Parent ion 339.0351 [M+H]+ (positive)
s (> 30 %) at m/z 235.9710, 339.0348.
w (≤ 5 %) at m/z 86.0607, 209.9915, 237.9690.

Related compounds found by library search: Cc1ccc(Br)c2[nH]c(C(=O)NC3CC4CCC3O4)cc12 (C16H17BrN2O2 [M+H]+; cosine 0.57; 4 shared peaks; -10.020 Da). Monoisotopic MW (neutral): 338.0266. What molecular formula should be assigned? C14H15BrN2O3. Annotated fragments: 235.9710 C10H7BrNO+. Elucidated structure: Cc1ccc(Br)c2[nH]c(C(=O)NC3COCC3O)cc12. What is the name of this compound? rac-7-bromo-N-[(3R,4R)-4-hydroxyoxolan-3-yl]-4-methyl-1H-indole-2-carboxamide. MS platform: Bruker timsTOF Pro 2. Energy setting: 20 eV. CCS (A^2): 171.8.
